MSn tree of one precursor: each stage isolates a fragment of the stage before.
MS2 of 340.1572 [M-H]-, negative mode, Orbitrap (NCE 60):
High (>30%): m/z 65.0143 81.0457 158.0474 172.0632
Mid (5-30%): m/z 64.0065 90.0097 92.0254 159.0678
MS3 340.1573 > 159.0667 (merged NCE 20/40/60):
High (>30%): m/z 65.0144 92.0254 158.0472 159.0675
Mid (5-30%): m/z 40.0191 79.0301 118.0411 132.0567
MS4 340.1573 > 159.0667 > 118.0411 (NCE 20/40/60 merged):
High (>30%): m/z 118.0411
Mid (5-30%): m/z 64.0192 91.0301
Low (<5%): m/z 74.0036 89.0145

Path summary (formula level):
C21H18N5- -(C13H11N)-> C8H7N4- -(C2H3N)-> C6H4N3-
1. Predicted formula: C21H19N5
2. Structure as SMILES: Cc1nccn1-c1cc(NC(c2ccccc2)c2ccccc2)ncn1
